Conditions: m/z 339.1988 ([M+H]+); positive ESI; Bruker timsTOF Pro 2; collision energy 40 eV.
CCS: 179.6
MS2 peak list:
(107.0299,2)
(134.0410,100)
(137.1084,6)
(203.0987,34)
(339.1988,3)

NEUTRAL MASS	338.1907
FORMULA	C20H23FN4
NAME	4-fluoro-3-{[3-(2-methyl-4,5,6,7-tetrahydro-1H-1,3-benzodiazol-1-yl)pyrrolidin-1-yl]methyl}benzonitrile
SMILES	Cc1nc2c(n1C1CCN(Cc3cc(C#N)ccc3F)C1)CCCC2
